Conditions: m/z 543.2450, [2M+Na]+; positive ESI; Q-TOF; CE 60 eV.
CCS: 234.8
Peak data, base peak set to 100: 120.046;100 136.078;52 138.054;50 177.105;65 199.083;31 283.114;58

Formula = C13H16N4O2
Rdbe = 8
Smiles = Cc1cccc(C(=O)NC(C)(C)c2noc(C)n2)n1
